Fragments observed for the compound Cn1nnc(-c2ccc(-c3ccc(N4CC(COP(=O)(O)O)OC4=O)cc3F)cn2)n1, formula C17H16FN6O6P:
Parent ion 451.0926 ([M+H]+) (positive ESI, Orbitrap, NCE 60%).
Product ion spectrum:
171.048(26)
197.051(26) = C12H6FN2+
199.066(54) = C12H8FN2+
205.076(35)
213.082(75) = C13H10FN2+
214.090(37)
225.082(96) = C14H10FN2+
226.090(90)
237.082(36) = C15H10FN2+
241.077(36) = C14H10FN2O+
252.093(35)
254.108(24)
255.104(42)
269.119(86)
281.119(76)
288.090(100)
303.077(61)
314.094(29)
316.109(35)
343.120(60)
